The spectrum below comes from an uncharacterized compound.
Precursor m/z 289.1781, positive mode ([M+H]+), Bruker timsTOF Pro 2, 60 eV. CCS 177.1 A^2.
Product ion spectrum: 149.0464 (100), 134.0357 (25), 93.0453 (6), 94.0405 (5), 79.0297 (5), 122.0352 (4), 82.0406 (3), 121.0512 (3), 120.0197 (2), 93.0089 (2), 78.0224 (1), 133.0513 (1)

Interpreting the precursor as [M+H]+ gives M = 289.1781 - 1.0073, i.e. 288.1708 Da.
Only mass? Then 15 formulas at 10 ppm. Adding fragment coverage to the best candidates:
C11H21FN6O2 -0.6 ppm, 94%
C14H20N6O +3.3 ppm, 100%
C13H24N2O5 +8.0 ppm, 72%
The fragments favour C14H20N6O (+3.3 ppm; RDBE 8).
Major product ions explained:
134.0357 C6H4N3O+, loss of C8H17N3
122.0352 C5H4N3O+, loss of C9H17N3
94.0405 C4H4N3+, loss of C10H17N3O
93.0453 C5H5N2+, loss of C9H16N4O
79.0297 C4H3N2+, loss of C10H18N4O
Thus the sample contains rac-1-methyl-N-[(1R,2R)-2-(2-methylpropyl)cyclopropyl]-5-(4H-1,2,4-triazol-4-yl)-1H-pyrazole-4-carboxamide (C14H20N6O), drawn as CC(C)CC1CC1NC(=O)c1cnn(C)c1-n1cnnc1.
